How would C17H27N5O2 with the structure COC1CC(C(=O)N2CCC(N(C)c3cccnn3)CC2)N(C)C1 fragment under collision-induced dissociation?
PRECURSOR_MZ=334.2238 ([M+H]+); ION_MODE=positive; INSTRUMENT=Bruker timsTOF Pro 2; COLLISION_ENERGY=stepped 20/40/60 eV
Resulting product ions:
          mz        Abund
-------------------------
     67.0421            5
     80.0493            2
     82.0655           80
    114.0922          100
    193.1454            5
    334.2241           46
Ion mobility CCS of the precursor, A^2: 175.4
